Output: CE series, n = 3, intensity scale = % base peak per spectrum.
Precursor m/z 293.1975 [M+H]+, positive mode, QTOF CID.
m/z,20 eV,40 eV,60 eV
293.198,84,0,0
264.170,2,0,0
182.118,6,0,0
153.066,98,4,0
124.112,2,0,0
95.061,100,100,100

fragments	153.066 C7H9N2O2+; 95.061 C5H7N2+
formula	C15H24N4O2
smiles	Cn1ccnc1COCC(=O)NC1CCC2(CC1)CC2N
name	N-{1-aminospiro[2.5]octan-6-yl}-2-[(1-methyl-1H-imidazol-2-yl)methoxy]acetamide
